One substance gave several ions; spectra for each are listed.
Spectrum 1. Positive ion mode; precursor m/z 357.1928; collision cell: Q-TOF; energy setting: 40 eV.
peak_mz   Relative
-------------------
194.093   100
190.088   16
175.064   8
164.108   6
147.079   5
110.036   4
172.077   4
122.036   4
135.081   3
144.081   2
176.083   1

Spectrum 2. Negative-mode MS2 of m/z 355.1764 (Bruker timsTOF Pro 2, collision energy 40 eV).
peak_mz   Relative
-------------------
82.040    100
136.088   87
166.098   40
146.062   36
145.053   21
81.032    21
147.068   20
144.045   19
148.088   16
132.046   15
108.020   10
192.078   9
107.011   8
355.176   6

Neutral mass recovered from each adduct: 356.1855 from 357.1928 as [M+H]+; 356.1837 from 355.1764 as [M-H]-.
Formula: C19H24N4O3
Fragments: from the [M-H]- precursor, 166.098 C8H12N3O-; 146.062 C9H8NO-; 145.053 C7H5N4-; 136.088 C7H10N3-; 82.040 C3H4N3-
Smiles: C1(Cn2nccc2NC(=O)N2CCc3c(cccc3OC)C2)CCOC1
